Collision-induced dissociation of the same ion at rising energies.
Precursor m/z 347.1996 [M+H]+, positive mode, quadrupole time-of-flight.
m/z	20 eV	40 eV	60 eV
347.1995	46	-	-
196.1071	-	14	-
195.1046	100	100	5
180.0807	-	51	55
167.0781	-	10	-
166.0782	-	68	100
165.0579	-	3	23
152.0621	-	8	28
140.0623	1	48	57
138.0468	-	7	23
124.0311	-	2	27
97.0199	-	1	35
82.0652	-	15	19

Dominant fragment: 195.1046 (C9H12FN4+) at low energy, 166.0782 (C8H9FN3+) at high energy.
Q: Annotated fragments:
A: 195.1046 C9H12FN4+, 166.0782 C8H9FN3+, 165.0579 C7H6FN4+, 152.0621 C7H7FN3+, 140.0623 C6H7FN3+, 138.0468 C6H5FN3+, 124.0311 C5H3FN3+, 97.0199 C4H2FN2+
Q: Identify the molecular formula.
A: C17H23FN6O
Q: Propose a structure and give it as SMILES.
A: Cn1nccc1C1OCCC1CN1CCN(c2ncc(F)cn2)CC1
